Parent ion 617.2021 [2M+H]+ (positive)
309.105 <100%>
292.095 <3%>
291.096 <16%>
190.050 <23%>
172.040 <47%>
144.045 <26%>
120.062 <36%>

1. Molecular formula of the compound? C15H14F2N2O3
2. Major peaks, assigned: 309.105 C15H15F2N2O3+; 172.040 C10H6NO2+; 120.062 C5H8F2N+
3. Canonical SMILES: O=C(c1cc2ccccc2c(=O)[nH]1)N1CC(F)(F)CC1CO
4. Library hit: 3-[4,4-difluoro-2-(hydroxymethyl)pyrrolidine-1-carbonyl]-1,2-dihydroisoquinolin-1-one
5. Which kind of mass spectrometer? Bruker timsTOF Pro 2
6. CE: stepped 20/40/60 eV
7. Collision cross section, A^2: 242.8
